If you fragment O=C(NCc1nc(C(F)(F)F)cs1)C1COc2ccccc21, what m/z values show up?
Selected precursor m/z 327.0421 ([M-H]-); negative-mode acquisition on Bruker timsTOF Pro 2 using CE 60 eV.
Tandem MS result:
Mass       intensity
---------------------
81.9763    100
117.0347   3
119.0506   28
124.9669   2
131.9726   4
133.0299   11
151.9780   4
Ion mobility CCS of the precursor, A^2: 170.0
